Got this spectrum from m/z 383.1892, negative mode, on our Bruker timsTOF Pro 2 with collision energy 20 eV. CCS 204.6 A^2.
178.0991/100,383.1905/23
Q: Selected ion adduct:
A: [M-H]-
Q: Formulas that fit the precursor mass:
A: C21H25FN4O2 (+0.8 ppm), C17H34Cl2N2O3 (+4.8 ppm), C21H28N4OS (-5.0 ppm), C21H34ClO2P (-5.3 ppm); 69 CHNOPSFCl formulas within 10 ppm
Q: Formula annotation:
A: C21H25FN4O2
Q: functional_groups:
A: urea; benzene ring; pyridine; morpholine; aryl fluoride
Q: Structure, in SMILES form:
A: O=C(Nc1ccc(N2CCOCC2)nc1)NC1(c2ccc(F)cc2)CCCC1
